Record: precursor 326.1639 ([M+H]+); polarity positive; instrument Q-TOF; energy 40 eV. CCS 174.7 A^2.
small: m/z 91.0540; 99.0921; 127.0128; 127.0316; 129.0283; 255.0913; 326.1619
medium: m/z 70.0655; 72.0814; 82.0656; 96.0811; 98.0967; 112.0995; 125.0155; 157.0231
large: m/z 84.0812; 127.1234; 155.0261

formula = C16H24ClN3O2
smiles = COc1ccc(Cl)cc1CNC(=O)CN1CCCN(C)CC1
